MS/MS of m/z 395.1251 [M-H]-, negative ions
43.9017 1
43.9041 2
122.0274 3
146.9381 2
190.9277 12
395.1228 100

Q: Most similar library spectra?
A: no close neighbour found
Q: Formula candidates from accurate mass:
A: C19H22F2N2O3S (+1.2 ppm), C14H25F5N2OS2 (-1.2 ppm), C14H26ClN4O5P (-1.4 ppm), C22H21FN2O2S (+4.0 ppm), C10H22F2N4O10 (+5.0 ppm); 82 CHNOPSFCl formulas within 5 ppm
Q: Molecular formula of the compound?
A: C19H22F2N2O3S
Q: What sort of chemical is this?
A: Benzene and substituted derivatives / Anilides
Q: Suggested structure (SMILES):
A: CC(C)S(=O)(=O)NCC(C)c1ccc(NC(=O)c2cc(F)cc(F)c2)cc1
Q: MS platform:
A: Orbitrap ID-X
Q: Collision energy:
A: 20% (normalized)
